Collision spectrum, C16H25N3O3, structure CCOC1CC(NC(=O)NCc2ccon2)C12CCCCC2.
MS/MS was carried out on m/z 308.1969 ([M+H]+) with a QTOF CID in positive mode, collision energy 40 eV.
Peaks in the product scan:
MAJOR, above 30% of base peak | 99.0558 [C4H7N2O+]
MODERATE, 5-30% | 70.0293 [C3H4NO+] / 77.0396 [C6H5+] / 79.0548 [C6H7+] / 82.0292 [C4H4NO+] / 93.0704 [C7H9+] / 95.0858 [C7H11+] / 121.1018 [C9H13+] / 138.1286 [C9H16N+]
